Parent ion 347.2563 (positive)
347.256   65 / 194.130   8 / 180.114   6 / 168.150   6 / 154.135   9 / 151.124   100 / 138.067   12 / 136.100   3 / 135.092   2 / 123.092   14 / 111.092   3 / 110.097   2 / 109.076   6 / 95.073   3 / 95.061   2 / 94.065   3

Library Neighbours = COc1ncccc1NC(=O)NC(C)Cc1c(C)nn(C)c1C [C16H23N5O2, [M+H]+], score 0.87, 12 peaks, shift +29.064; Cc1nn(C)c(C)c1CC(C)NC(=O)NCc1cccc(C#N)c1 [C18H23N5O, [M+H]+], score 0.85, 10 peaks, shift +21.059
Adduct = [M+H]+
Candidate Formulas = C18H30N6O (+2.6 ppm), C20H36F2S (-4.5 ppm), C22H34O3 (-5.1 ppm), C23H32F2 (+5.2 ppm); 14 CHNOPSFCl formulas within 10 ppm
Formula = C18H30N6O
Precursor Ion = C18H31N6O+
Fragments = 151.124 C9H15N2+; 138.067 C6H8N3O+; 123.092 C7H11N2+
Smiles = O=C(Nc1c(C)nn(C(C)C)c1C)NC(C)Cc1c(C)nn(C)c1C
Instrument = Bruker timsTOF Pro 2
Collision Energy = stepped 20/40/60 eV
Ccs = 188.1
